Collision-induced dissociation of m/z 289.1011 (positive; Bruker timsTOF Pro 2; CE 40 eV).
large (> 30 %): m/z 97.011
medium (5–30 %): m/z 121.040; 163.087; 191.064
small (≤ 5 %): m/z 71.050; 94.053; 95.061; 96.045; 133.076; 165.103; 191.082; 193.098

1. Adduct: [M+H]+
2. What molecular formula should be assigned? C15H16N2O2S
3. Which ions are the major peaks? 191.064 C10H11N2S+; 163.087 C9H11N2O+; 121.040 C6H5N2O+; 97.011 C5H5S+; 95.061 C5H7N2+
4. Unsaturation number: 9
5. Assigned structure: O=C(C1CCCO1)N(Cc1ccsc1)c1cccnc1
6. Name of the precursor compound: (2S)-N-(pyridin-3-yl)-N-[(thiophen-3-yl)methyl]oxolane-2-carboxamide
